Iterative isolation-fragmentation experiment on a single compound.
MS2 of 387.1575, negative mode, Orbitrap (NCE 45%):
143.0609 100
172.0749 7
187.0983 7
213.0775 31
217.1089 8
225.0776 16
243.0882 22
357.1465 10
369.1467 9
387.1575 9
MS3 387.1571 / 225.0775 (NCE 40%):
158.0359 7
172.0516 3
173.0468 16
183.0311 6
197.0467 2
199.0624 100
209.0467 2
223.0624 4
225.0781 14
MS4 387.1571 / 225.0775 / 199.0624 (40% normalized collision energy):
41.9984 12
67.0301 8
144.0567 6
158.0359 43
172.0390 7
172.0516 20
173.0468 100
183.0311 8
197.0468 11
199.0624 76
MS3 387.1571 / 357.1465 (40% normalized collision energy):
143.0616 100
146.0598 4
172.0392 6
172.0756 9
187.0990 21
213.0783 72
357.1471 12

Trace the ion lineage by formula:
C21H19N6O2-, minus C9H10N2O gives C12H9N4O-, minus C2H2 gives C10H7N4O-
C21H19N6O2-, minus CH2O gives C20H17N6O-
Adduct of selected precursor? [M-H]-
Assigned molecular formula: C21H20N6O2
Resolved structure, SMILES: O=C(Nc1ccc2nc(N3CCOCC3)[nH]c2c1)c1cn[nH]c1-c1ccccc1
